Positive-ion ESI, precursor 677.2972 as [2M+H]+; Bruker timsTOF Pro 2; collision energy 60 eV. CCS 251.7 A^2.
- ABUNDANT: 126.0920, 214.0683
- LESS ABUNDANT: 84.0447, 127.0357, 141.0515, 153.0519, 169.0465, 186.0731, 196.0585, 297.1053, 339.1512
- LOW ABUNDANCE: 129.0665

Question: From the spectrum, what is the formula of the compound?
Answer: C17H20F2N2O3
Question: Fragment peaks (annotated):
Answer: 169.0465 C9H7F2O+; 126.0920 C7H12NO+; 84.0447 C4H6NO+
Question: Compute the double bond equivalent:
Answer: 8
Question: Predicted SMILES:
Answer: CC(C)N1C(=O)CCC1C(=O)NC1(c2c(F)cccc2F)COC1
Question: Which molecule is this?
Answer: (2S)-N-[3-(2,6-difluorophenyl)oxetan-3-yl]-5-oxo-1-(propan-2-yl)pyrrolidine-2-carboxamide
